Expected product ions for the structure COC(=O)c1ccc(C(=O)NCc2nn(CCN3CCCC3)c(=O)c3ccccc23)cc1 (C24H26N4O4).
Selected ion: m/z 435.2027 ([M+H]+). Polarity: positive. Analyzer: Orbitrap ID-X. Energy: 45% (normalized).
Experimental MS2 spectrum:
364.1286 (999), 163.0388 (582), 201.0895 (484), 132.0442 (224), 185.0709 (200), 158.0599 (185), 346.1182 (100), 206.0810 (99), 203.0816 (91), 98.0962 (48), 44.0495 (36), 175.0858 (31), 320.1026 (30), 159.0675 (29)
